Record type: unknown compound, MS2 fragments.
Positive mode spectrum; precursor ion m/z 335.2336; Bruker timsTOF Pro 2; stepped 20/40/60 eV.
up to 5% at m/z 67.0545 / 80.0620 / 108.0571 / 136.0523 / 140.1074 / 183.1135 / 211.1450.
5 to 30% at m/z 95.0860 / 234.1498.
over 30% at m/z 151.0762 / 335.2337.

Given [M+H]+, one obtains M = 335.2336 - 1.0073 = 334.2263 Da.
With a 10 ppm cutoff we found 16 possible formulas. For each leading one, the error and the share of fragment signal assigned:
C12H30N8OS 0.0 ppm, 100%
C19H30N2O3 +2.0 ppm, 100%
C14H31ClN6O +4.6 ppm, 99%
C13H31N6O2P +5.1 ppm, 23%
Fragment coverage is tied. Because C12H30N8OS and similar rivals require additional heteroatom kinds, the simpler C19H30N2O3 is chosen (+2.0 ppm; RDBE 6).
The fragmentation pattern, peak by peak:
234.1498 C14H20NO2+, loss of C5H11NO
211.1450 C11H19N2O2+, loss of C8H12O
151.0762 C9H11O2+, loss of C10H20N2O
95.0860 C7H11+, loss of C12H20N2O3
Give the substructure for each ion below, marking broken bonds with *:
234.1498 *C1CCN(C(=O)c2cc(CC)c(CC)o2)CC1
211.1450 *C(=O)N1CCC(N2CCOC(C)C2)CC1
151.0762 *C(=O)c1cc(CC)c(CC)o1
Identified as CCc1cc(C(=O)N2CCC(N3CCOC(C)C3)CC2)oc1CC (molecular formula C19H30N2O3).
Isomeric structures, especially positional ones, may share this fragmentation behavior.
